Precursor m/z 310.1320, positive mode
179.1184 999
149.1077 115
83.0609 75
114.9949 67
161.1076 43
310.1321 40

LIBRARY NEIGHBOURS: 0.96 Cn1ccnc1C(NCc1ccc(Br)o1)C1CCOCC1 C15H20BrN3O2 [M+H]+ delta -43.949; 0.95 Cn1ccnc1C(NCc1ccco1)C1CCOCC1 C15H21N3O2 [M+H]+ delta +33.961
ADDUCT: [M+H]+
CANDIDATE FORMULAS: C10H17F2N5O4 (-0.4 ppm), C15H20ClN3O2 (+1.0 ppm), C12H20FNO7 (+7.6 ppm), C10H20FN5O3S (-7.7 ppm), C11H24N3O3PS (-9.3 ppm); 34 CHNOPSFCl formulas within 10 ppm
FORMULA: C15H20ClN3O2
FRAGMENTS: 179.1184 C10H15N2O+; 161.1076 C10H13N2+; 149.1077 C9H13N2+; 114.9949 C5H4ClO+; 83.0609 C4H7N2+
SMILES: Cn1ccnc1C(NCc1ccc(Cl)o1)C1CCOCC1
INSTRUMENT: Bruker timsTOF Pro 2
COLLISION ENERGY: 20 eV
CCS: 167.1
